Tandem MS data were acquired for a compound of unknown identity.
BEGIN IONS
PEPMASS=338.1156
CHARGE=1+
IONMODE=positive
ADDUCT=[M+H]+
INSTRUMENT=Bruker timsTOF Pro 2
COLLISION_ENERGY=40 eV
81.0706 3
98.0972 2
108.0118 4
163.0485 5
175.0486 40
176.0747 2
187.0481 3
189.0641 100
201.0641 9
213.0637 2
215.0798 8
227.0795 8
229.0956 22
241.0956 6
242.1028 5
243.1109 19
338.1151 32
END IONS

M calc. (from [M+H]+): 338.1156 - 1.0073 = 337.1083 Da
Taking C13H18F3N3O2S from the 68 candidates at 10 ppm (+3.4 ppm error, RDBE 5).
Candidate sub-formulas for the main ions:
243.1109 C12H14F3N2+, loss of CH5NO2S
229.0956 C11H12F3N2+, loss of C2H7NO2S
227.0795 C11H10F3N2+, loss of C2H9NO2S
215.0798 C10H10F3N2+, loss of C3H9NO2S
201.0641 C9H8F3N2+, loss of C4H11NO2S
189.0641 C8H8F3N2+, loss of C5H11NO2S
175.0486 C7H6F3N2+, loss of C6H13NO2S
The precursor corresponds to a C13H18F3N3O2S species with structure CS(=O)(=O)NCC1CCCN(c2cc(C(F)(F)F)ccn2)C1.
